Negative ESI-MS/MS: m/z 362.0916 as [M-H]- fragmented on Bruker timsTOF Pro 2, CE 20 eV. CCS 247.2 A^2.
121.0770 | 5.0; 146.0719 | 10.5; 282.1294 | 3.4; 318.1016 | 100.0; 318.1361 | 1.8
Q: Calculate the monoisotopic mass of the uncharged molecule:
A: 363.0986
Q: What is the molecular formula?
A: C17H18ClN3O4
Q: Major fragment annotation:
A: 318.1016 C16H17ClN3O2-; 146.0719 C8H8N3-; 121.0770 C7H9N2-
Q: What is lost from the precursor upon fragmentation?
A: CO2 (carbon dioxide) to 318.1016
Q: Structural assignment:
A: C1CCc2c(C(=O)NC(C(=O)O)c3ccc(OC)c(Cl)c3)cnn2C1
